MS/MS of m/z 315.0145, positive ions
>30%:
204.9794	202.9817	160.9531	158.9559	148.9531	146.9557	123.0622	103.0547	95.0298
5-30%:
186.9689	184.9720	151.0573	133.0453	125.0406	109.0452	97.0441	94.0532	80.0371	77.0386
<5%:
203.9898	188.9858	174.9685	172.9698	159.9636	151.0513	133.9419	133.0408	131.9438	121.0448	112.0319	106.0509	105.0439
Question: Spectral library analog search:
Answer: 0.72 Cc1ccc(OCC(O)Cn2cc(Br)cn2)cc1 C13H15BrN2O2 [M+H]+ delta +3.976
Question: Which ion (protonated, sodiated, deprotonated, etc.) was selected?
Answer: [M+H]+
Question: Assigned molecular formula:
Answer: C12H12BrFN2O2
Question: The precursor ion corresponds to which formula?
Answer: C12H13BrFN2O2+
Question: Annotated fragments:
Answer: 202.9817 C6H8BrN2O+; 146.9557 C3H4BrN2+; 103.0547 C8H7+
Question: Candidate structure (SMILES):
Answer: OC(COc1ccc(F)cc1)Cn1cc(Br)cn1
Question: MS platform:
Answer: Bruker timsTOF Pro 2
Question: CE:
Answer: 40 eV
Question: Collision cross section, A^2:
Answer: 162.1
